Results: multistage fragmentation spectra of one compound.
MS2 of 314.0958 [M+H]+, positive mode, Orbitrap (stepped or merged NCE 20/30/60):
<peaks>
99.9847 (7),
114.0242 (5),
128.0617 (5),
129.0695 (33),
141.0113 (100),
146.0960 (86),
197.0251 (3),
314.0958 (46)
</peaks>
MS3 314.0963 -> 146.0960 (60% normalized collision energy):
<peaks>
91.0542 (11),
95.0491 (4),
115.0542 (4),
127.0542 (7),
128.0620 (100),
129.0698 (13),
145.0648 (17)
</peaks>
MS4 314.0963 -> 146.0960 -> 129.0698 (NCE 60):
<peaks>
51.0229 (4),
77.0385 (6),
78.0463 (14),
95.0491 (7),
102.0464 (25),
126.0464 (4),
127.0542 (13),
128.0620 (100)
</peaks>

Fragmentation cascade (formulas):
C16H16N3O2S+ -(C6H4N2O2S)-> C10H12N+ -(H3N)-> C10H9+
FORMULA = C16H15N3O2S
SMILES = Cc1cc(N2C(=O)C3CCC(c4ccccc4)N3C2=O)sn1
